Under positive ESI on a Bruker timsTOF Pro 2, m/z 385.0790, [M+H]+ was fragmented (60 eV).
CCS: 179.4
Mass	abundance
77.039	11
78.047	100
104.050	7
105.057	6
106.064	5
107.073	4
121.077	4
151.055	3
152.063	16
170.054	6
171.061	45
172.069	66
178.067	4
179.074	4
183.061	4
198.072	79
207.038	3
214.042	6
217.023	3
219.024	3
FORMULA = C17H18ClFN2O3S
NAME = N-{[3-(3-chloro-2-fluorobenzenesulfonamido)phenyl]methyl}-N-ethylacetamide
SMILES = c1ccc(Cl)c(F)c1S(=O)(=O)Nc1cccc(CN(CC)C(C)=O)c1
